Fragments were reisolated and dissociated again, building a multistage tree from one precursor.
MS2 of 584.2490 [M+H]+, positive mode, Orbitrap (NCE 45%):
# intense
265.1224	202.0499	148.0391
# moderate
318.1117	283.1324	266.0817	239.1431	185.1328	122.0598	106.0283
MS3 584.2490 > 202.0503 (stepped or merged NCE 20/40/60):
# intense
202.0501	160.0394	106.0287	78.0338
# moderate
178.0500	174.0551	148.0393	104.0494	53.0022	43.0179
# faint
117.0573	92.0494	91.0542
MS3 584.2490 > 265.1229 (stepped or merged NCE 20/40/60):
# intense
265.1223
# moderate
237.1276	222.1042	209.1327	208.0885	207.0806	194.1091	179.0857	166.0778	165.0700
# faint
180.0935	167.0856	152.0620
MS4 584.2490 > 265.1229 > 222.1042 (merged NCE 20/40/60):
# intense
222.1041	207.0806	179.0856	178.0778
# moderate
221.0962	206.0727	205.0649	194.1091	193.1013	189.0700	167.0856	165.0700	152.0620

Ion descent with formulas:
C31H38NO10+ -(C20H30O7)-> C11H8NO3+
Question: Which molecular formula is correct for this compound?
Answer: C31H37NO10
Question: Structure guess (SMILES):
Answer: CC(=O)OCC1(C)C(OC(C)=O)CCC2(C)C1CC(OC(C)=O)C1(C)Oc3cc(-c4cccnc4)oc(=O)c3C(O)C21
Question: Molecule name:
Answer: Pyripyropene A
Question: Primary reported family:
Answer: Trichocomaceae
